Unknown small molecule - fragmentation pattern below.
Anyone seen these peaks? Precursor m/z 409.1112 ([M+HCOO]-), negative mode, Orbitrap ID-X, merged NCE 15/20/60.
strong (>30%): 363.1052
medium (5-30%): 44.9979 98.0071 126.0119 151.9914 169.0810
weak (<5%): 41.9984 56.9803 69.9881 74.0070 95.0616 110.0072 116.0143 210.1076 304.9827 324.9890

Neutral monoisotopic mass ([M+HCOO]-): 409.1112 - 44.9982 = 364.1130 Da
Formula: C17H21ClN4OS, +1.5 ppm, RDBE 9 (one of 57 candidates at 5 ppm).
Explained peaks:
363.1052 C17H20ClN4OS-, loss of formic acid from the adduct (CH2O2)
210.1076 C10H16N3S-, loss of C8H6ClNO3
169.0810 C8H13N2S-, loss of C10H9ClN2O3
151.9914 C7H3ClNO-, loss of C11H19N3O2S
126.0119 C6H5ClN-, loss of C12H17N3O3S
98.0071 C4H4NS-, loss of C14H18ClN3O3
The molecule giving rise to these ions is Cc1nc(CN2CCCN(C(=O)Nc3cccc(Cl)c3)CC2)cs1 (C17H21ClN4OS).
